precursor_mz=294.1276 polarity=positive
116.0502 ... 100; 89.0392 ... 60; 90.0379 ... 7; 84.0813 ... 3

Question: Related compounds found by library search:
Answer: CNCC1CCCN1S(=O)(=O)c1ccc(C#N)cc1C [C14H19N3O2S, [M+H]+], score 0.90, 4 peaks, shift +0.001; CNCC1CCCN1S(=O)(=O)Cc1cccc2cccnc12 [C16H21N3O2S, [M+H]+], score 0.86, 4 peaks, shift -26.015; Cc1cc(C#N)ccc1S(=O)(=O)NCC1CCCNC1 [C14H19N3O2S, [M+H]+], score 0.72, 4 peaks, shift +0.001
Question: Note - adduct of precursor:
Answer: [M+H]+
Question: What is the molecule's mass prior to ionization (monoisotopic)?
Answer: 293.1198
Question: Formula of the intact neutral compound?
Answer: C14H19N3O2S
Question: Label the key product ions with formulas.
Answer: 116.0502 C8H6N+, 90.0379 C3H8NS+, 89.0392 C7H5+
Question: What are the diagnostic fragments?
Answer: 84.0813 = tetrahydropyridinium (piperidine type)
Question: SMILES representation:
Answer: CNC1CCCN(S(=O)(=O)Cc2cccc(C#N)c2)C1
Question: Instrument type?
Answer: Bruker timsTOF Pro 2
Question: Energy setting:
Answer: 60 eV
Question: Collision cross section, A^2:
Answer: 169.9
